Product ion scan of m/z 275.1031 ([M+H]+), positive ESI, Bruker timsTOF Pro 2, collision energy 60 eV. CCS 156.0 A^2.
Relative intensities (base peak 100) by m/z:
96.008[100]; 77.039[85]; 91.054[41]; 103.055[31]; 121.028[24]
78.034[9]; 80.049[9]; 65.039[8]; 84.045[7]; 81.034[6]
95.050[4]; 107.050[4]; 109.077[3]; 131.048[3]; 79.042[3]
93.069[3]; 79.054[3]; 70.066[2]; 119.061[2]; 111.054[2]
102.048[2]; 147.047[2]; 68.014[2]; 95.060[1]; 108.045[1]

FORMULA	C14H14N2O4
SMILES	CN(CC1COc2ccccc2O1)C(=O)c1ccon1
